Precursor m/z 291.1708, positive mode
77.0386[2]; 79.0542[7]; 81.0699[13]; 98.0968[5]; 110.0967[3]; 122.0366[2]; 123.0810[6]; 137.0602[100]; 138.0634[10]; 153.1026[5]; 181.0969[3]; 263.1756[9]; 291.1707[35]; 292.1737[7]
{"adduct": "[M+H]+", "formula": "C16H22N2O3", "fragments": "263.1756 C15H23N2O2+; 137.0602 C8H9O2+; 81.0699 C6H9+", "neutral_losses": "CO (carbon monoxide) to 263.1756", "smiles": "CCc1oc(C(=O)N2CC(=O)NC3CCCCC32)cc1C", "instrument": "Bruker timsTOF Pro 2", "collision_energy": "stepped 20/40/60 eV", "ccs": "172.6"}
